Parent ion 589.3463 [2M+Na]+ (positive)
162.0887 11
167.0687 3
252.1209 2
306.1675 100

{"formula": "C15H25NO4", "fragments": "306.1675 C15H25NNaO4+, 162.0887 C8H13NNaO+", "groups": "carboxylic acid, amide, piperidine", "smiles": "C1CCCC(CCC(=O)O)N1C(=O)C(C)OCC1CC1", "instrument": "Bruker timsTOF Pro 2", "collision_energy": "60 eV", "ccs": "233.6"}
